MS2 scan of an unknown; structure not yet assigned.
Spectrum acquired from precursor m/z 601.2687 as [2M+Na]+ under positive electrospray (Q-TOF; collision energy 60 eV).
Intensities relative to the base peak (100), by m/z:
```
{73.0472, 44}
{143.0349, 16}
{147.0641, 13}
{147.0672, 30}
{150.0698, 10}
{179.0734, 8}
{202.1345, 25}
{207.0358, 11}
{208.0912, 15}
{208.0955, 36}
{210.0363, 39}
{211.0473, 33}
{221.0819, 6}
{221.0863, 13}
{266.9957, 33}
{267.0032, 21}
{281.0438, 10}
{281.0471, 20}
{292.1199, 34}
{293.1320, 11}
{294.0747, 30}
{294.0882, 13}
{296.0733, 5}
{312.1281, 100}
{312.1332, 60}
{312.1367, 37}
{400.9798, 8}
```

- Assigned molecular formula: C13H18F3N3O
- What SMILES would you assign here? Cc1cnn(CC2CCCCN2C(=O)CC(F)(F)F)c1
